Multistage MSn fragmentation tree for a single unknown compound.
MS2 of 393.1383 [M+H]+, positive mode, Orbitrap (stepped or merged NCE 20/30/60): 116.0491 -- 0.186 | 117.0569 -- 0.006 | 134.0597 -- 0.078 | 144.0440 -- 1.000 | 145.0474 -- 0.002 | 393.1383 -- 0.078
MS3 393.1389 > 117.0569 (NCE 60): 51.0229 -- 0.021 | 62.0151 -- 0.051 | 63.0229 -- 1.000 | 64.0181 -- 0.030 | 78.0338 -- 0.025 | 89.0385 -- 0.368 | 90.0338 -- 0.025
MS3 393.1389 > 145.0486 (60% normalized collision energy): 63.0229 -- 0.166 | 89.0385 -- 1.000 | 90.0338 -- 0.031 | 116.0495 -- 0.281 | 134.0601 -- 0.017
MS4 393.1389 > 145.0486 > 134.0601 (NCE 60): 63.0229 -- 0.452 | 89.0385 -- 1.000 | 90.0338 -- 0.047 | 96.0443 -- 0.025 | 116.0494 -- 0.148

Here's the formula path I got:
C21H21N4O2S+ -(C13H14N3O2S)-> C8H7N+
- Determine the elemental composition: C21H20N4O2S
- Give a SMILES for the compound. O=C(c1cc2ccccn2c1)N1CCCC(Cc2nc(-c3ccsc3)no2)C1
